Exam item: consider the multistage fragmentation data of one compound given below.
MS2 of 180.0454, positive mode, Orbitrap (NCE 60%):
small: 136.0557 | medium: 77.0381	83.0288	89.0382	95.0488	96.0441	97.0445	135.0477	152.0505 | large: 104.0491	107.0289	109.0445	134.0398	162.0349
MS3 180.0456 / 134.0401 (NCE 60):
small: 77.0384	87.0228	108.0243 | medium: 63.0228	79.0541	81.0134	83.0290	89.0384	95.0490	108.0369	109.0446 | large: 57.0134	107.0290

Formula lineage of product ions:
C9H7FNO2+, minus CH2O2 gives C8H5FN+
{"adduct": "[M+H]+", "formula": "C9H6FNO2", "smiles": "O=C(O)c1c[nH]c2cccc(F)c12", "name": "4-FLUORO-1H-INDOLE-3-CARBOXYLIC ACID"}
